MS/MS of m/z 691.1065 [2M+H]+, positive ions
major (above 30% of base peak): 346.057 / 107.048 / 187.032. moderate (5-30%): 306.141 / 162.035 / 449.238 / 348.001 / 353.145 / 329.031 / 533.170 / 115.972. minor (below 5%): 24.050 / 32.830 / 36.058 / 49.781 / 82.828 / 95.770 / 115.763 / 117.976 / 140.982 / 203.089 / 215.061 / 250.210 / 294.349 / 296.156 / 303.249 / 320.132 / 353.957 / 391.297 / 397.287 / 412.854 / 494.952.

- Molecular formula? C17H15NO3S2
- Total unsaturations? 11
- Groups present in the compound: amide, sulfone, benzene ring, thiophene
- Inferred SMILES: CS(=O)(=O)c1ccc(CNC(=O)c2csc3ccccc23)cc1
- MS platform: Bruker timsTOF Pro 2
- Collision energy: 60 eV
- CCS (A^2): 286.9
